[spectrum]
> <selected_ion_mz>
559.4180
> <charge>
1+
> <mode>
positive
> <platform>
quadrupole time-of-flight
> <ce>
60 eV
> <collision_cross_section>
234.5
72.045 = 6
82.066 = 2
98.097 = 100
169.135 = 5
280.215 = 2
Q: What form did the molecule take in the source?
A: [2M+H]+
Q: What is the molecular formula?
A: C14H25N5O
Q: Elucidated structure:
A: CC(C)c1nncn1CCNC(=O)C1NCCC1(C)C
